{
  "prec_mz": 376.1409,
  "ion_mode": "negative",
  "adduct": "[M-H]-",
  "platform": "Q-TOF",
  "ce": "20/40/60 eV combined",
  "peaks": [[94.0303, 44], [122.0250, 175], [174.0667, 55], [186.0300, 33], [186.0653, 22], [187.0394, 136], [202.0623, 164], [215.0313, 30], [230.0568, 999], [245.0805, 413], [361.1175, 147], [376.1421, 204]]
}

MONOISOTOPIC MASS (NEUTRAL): 377.1488
Any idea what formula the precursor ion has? C20H18N5O3-
Main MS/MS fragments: 361.1175 C19H15N5O3-, 230.0568 C11H8N3O3-, 202.0623 C10H8N3O2-
Which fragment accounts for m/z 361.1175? C19H15N5O3-
Losses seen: CH3 (a methyl radical) to 361.1175
Q: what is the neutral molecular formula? C20H19N5O3
RDBE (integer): 14
Which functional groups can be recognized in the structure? amide; methoxy; benzene ring; pyridine; imidazole; pyrazole
Candidate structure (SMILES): COc1ccc(NC(=O)c2cnn(C)c2)cc1OCc1cn2ccccc2n1
Which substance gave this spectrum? N-[3-({imidazo[1,2-a]pyridin-2-yl}methoxy)-4-methoxyphenyl]-1-methyl-1H-pyrazole-4-carboxamide
